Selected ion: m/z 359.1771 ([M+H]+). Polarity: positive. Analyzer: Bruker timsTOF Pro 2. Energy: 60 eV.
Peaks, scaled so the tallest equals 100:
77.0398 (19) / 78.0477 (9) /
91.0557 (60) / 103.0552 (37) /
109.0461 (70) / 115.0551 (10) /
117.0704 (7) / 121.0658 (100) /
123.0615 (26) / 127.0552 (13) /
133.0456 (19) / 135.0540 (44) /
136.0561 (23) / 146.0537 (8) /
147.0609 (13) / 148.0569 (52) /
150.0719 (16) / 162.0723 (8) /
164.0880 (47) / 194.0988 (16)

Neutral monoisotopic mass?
358.1693
Annotated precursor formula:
C20H24FN2O3+
Key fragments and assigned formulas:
194.0988 C11H13FNO+; 164.0880 C10H11FN+; 150.0719 C9H9FN+; 148.0569 C9H7FN+; 136.0561 C8H7FN+; 133.0456 C9H6F+; 123.0615 C8H8F+; 109.0461 C7H6F+
Formula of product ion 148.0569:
C9H7FN+
Assign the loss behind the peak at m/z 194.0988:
C9H11NO2
Fingerprint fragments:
109.0461 = fluorobenzyl
Elemental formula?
C20H23FN2O3
From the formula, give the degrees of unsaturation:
10
Substructures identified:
amide, methoxy, tertiary amine, benzene ring, morpholine, aryl fluoride
Proposed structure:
COc1cccc(CNC(=O)CN2CCOC(c3cccc(F)c3)C2)c1
What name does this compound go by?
2-[2-(3-fluorophenyl)morpholin-4-yl]-N-[(3-methoxyphenyl)methyl]acetamide
